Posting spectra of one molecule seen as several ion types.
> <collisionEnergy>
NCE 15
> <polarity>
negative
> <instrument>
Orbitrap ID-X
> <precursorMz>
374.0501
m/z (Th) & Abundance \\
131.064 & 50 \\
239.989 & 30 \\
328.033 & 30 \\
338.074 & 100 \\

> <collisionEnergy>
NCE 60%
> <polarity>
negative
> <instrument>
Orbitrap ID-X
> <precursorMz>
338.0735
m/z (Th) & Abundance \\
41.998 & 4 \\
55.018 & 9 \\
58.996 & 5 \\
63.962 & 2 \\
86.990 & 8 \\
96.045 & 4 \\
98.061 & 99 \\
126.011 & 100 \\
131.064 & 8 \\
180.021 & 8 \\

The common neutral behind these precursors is 339.0807 from 374.0501 as [M+Cl]-, 339.0808 from 338.0735 as [M-H]-.
FORMULA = C15H18ClN3O2S
FRAGMENTS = from the [M+Cl]- precursor, 338.074 C15H17ClN3O2S-; 239.989 C10H7ClNO2S-
SMILES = CCN=C1SC(C(=O)Nc2ccc(Cl)cc2)CC(=O)N1CC
NAME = (2Z)-N-(4-chlorophenyl)-3-ethyl-2-(ethylimino)-4-oxo-1,3-thiazinane-6-carboxamide
